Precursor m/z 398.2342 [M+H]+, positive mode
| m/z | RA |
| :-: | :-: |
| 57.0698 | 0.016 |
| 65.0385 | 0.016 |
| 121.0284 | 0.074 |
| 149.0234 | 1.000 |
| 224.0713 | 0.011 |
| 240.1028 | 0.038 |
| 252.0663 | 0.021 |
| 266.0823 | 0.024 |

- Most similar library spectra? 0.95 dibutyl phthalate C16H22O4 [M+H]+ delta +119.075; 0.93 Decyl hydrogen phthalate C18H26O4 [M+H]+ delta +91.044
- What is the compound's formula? C24H31NO4
- Precursor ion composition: C24H32NO4+
- Assigned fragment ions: 240.1028 C15H14NO2+; 149.0234 C8H5O3+; 121.0284 C7H5O2+
- What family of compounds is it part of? Benzenoids > Benzene and substituted derivatives > Benzophenones
- Compound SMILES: c1(N(CC)CC)ccc(C(=O)c2ccccc2C(=O)OCCCCCC)c(O)c1
- Identify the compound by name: Diethylamino hydroxybenzoyl hexyl benzoate
- Instrument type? Orbitrap ID-X
- Collision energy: 60% (normalized)
